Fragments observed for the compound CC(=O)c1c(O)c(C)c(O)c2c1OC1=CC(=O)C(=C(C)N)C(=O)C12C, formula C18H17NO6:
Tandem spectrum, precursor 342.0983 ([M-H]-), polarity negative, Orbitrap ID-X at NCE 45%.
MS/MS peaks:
82.0293  13 C4H4NO- | 231.0656  9 C13H11O4- | 257.0815  2 C15H13O4- | 259.0605  7 C14H11O5- | 286.0477  6 C15H10O6- | 298.1082  3 C17H16NO4- | 301.0714  5 | 312.0509  100 C16H10NO6- | 327.0744  5 C17H13NO6-
